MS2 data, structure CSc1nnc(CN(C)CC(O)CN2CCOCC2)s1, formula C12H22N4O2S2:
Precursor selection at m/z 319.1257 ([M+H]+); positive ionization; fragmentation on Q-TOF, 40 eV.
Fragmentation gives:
-----
- 98.060;8
- 100.076;100
- 102.092;28
- 144.103;7
- 169.134;2
- 187.145;2
-----
